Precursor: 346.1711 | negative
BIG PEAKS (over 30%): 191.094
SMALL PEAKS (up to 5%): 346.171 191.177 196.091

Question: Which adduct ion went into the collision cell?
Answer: [M-H]-
Question: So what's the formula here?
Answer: C17H25N5OS
Question: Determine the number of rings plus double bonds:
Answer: 8
Question: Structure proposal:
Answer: C1CCC(Cc2nnc(NC(=O)CCc3cnn(C)c3C)s2)CC1
Question: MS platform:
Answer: Bruker timsTOF Pro 2
Question: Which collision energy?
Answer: 40 eV
Question: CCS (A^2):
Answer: 194.4
